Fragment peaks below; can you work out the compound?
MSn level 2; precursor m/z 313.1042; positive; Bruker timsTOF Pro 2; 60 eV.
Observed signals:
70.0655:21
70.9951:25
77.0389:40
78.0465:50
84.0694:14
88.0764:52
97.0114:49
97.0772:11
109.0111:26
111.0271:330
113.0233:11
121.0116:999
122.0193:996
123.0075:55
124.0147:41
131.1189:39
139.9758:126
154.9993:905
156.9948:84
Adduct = [M+H]+
Formula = C14H20N2O2S2
Smiles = C(CO)N1CCN(C(=O)C2SCCc3sccc32)CC1
Name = 2-(4-{4H,6H,7H-thieno[3,2-c]thiopyran-4-carbonyl}piperazin-1-yl)ethan-1-ol
